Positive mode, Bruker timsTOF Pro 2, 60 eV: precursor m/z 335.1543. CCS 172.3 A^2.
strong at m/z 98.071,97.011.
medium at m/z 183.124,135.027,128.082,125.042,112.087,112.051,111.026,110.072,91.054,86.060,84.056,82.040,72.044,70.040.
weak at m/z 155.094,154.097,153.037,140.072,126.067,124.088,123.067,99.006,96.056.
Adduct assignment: [M+H]+. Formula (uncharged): C16H22N4O2S. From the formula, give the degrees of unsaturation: 8. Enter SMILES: CCn1cnnc1C1CN(C(=O)CCCc2cccs2)CCO1. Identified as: 1-[2-(4-ethyl-4H-1,2,4-triazol-3-yl)morpholin-4-yl]-4-(thiophen-2-yl)butan-1-one.
